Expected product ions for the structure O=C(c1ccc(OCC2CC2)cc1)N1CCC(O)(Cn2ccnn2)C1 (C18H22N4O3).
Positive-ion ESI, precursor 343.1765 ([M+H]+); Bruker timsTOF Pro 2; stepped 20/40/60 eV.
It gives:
strong (>30%): 121.0288 [C7H5O2+] 175.0759 [C11H11O2+]
medium (5-30%): 93.0340 [C6H5O+]
weak (<5%): 343.1765 [C18H23N4O3+]
CCS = 187.9
